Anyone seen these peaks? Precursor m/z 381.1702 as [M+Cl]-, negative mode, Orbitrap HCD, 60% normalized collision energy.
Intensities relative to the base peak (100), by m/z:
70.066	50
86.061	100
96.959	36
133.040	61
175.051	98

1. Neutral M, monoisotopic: 346.2005
2. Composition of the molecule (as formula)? C18H26N4O3
3. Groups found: amide, urea, benzene ring
4. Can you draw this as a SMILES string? CC(=O)Nc1cccc(NC(=O)N2CCCN(C(=O)C(C)C)CC2)c1
